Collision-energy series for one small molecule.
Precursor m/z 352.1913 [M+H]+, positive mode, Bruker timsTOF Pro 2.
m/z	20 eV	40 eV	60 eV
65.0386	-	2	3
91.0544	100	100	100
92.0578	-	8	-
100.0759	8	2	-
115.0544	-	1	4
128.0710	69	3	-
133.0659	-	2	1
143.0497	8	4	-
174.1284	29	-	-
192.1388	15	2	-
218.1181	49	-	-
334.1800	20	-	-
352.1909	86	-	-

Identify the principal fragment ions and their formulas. 334.1800 C22H24NO2+; 218.1181 C13H16NO2+; 192.1388 C12H18NO+; 174.1284 C12H16N+; 128.0710 C6H10NO2+; 91.0544 C7H7+. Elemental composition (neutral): C22H25NO3. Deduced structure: O=C(N1CCC(COCc2ccccc2)C1)C1(O)Cc2ccccc2C1.
